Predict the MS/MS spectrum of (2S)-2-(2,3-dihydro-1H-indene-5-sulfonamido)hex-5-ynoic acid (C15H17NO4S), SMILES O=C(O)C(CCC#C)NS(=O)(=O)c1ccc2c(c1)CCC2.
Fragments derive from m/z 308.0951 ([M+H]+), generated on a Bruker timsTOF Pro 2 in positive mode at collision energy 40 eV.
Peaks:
big peaks: 117.070	115.055	82.065
mid-size peaks: 181.032	165.037	91.055	80.050
